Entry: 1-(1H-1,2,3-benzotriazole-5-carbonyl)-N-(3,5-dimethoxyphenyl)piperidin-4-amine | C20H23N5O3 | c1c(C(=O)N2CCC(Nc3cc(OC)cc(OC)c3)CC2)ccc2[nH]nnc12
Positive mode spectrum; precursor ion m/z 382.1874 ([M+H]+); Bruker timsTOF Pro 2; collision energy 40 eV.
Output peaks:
[(90.035,68)  (118.030,464)  (146.036,999)  (154.087,142)  (166.087,37)  (229.110,61)]
Ion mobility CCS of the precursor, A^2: 194.2
